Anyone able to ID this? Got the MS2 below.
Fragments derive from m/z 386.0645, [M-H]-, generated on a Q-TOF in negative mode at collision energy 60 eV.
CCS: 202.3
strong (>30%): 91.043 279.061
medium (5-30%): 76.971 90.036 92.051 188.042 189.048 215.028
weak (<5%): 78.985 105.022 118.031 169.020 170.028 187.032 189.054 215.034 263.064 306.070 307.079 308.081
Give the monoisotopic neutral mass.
387.0711
The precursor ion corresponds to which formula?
C18H16N3O3S2-
Formula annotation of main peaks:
279.061 C16H11N2OS-, 189.048 C10H9N2S-, 92.051 C6H6N-, 91.043 C6H5N-, 90.036 C6H4N-
Can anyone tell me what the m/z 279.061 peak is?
C16H11N2OS-
What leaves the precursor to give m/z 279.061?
C2H5NO2S
What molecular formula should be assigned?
C18H17N3O3S2
What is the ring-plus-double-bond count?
12
Groups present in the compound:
amide; aniline nitrogen; sulfonamide; benzene ring; thiazole
Predicted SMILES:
CS(=O)(=O)Nc1cccc(C(=O)Nc2ccc3nc(C4CC4)sc3c2)c1
